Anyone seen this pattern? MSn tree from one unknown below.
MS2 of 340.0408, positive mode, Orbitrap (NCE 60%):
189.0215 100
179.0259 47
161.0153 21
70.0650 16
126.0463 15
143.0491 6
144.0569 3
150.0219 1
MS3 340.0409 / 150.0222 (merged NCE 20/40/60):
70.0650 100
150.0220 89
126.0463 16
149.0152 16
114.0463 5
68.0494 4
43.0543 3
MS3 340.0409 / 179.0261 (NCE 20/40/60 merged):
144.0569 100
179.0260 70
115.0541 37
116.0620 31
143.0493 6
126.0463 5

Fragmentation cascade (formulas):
C15H15ClNO4S+, minus C11H7ClO gives C4H8NO3S+
adduct: [M+H]+
formula: C15H14ClNO4S
class: Naphthalenes / Naphthalene sulfonic acids and derivatives
smiles: c12cccc(Cl)c1c(S(=O)(=O)N1CCCC1C(=O)O)ccc2
